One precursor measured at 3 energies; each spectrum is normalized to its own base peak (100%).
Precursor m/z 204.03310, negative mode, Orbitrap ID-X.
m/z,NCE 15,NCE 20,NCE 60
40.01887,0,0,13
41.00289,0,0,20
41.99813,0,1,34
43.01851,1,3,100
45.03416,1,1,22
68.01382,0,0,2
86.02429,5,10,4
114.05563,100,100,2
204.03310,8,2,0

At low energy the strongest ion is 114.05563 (C5H8NO2-), but at high energy 43.01851 (C2H3O-) outgrows it.
Adduct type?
[M-H]-
Which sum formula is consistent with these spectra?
C7H11NO4S
So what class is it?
Carboxylic acids and derivatives / Amino acids, peptides, and analogues
Any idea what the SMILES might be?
CCOC(=O)N1CSCC1C(=O)O
What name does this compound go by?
Telmesteine
